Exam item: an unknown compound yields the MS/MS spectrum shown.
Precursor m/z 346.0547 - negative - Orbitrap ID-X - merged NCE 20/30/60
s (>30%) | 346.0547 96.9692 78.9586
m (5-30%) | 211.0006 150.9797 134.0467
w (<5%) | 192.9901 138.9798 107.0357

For [M-H]- the neutral molecule weighs 346.0547 + 1.0073 = 347.0620.
Taking C10H14N5O7P from the 52 candidates at 5 ppm (-3.2 ppm error, RDBE 7).
Subformula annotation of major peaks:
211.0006 C5H8O7P-, loss of C5H5N5
150.9797 C3H4O5P-, loss of C7H9N5O2
134.0467 C5H4N5-, loss of C5H9O7P; deprotonated adenine
96.9692 H2O4P-, loss of C10H11N5O3; dihydrogen phosphate
78.9586 O3P-, loss of C10H13N5O4; metaphosphate
Annotation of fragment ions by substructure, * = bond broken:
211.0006 *C1OC(COP(=O)(O)O)C(O)C1O
150.9797 *C(O)C(*)COP(=O)(O)O
134.0467 *n1cnc2c(N)ncnc21
96.9692 *OP(=O)(O)O
Anyone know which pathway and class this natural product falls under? Carbohydrates / Nucleosides
Result: 5'-adenylic acid | C10H14N5O7P | Nc1ncnc2c1ncn2C1OC(COP(=O)(O)O)C(O)C1O
